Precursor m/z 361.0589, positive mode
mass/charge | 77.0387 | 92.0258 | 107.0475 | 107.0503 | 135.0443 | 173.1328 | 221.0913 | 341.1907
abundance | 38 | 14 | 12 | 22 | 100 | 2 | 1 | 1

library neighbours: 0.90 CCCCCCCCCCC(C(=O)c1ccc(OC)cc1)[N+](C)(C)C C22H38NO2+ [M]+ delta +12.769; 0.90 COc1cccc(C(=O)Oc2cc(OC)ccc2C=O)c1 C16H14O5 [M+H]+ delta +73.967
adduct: [M+H]+
neutral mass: 360.0504
candidate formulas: C14H15F2N2O3PS (+2.0 ppm), C13H11F3N4O3S (+3.4 ppm), C13H23Cl2O3PS (+9.3 ppm); 158 CHNOPSFCl formulas within 10 ppm
formula: C13H11F3N4O3S
fragments: 135.0443 C8H7O2+, 107.0475 C7H7O+, 77.0387 C6H5+
groups: amide, methoxy, benzene ring, trifluoromethyl
smiles: COc1ccc(C(=O)NCC(=O)Nc2nnc(C(F)(F)F)s2)cc1
instrument: Bruker timsTOF Pro 2
collision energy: 60 eV
ccs: 251.3
